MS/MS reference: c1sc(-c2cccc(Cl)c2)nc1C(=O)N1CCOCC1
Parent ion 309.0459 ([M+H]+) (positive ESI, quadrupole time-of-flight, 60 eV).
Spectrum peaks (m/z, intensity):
peak m/z 相対強度
1 75.023 4
2 84.975 11
3 108.003 4
4 111.000 36
5 114.034 9
6 123.000 19
7 132.003 4
8 137.003 9
9 142.972 12
10 150.011 100
11 154.972 22
12 158.006 13
13 159.014 82
14 162.011 25
15 166.972 21
16 193.983 98
17 221.978 30
CCS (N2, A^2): 169.3
